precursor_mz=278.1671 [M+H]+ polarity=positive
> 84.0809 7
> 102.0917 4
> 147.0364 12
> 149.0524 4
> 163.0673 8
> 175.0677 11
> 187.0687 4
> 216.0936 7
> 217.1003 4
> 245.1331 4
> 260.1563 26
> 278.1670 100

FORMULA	C15H20FN3O
PRECURSOR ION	C15H21FN3O+
SMILES	CC(O)CN1CCN(c2cccc(F)c2C#N)CC1C
INSTRUMENT	Bruker timsTOF Pro 2
COLLISION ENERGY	stepped 20/40/60 eV
CCS	163.1
